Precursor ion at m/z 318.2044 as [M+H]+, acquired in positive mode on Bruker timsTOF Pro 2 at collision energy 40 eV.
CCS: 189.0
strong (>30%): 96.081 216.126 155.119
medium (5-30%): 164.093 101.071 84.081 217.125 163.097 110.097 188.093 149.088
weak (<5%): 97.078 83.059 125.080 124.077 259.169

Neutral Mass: 317.1964
Fragments: 216.126 C11H14N5+, 188.093 C9H10N5+, 164.093 C7H10N5+, 155.119 C8H15N2O+, 110.097 C7H12N+, 101.071 C4H9N2O+, 96.081 C6H10N+, 84.081 C5H10N+
Diagnostic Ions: 84.081 = tetrahydropyridinium (piperidine type)
Formula: C15H23N7O
Rdbe: 8
Groups: amide, tertiary amine, aniline nitrogen, piperidine, pyrimidine
Smiles: C(C)c1cc(NC2CCN(CC(=O)NC)CC2)n2ncnc2n1
